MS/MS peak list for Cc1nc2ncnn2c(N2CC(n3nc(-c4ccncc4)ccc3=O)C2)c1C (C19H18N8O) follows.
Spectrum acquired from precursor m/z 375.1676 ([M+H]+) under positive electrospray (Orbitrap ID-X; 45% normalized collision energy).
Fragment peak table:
mz = 212.0820 intensity = 84 id = C12H10N3O+
mz = 202.1089 intensity = 89 id = C10H12N5+
mz = 200.0821 intensity = 9 id = C11H10N3O+
mz = 187.0853 intensity = 4 id = C9H9N5+
mz = 184.0871 intensity = 10 id = C11H10N3+
mz = 176.0933 intensity = 100 id = C8H10N5+
mz = 175.0982 intensity = 5 id = C9H11N4+
mz = 147.0554 intensity = 5
mz = 134.0714 intensity = 6 id = C7H8N3+
mz = 122.0714 intensity = 3 id = C6H8N3+
mz = 116.0496 intensity = 3
mz = 81.0447 intensity = 4 id = C4H5N2+
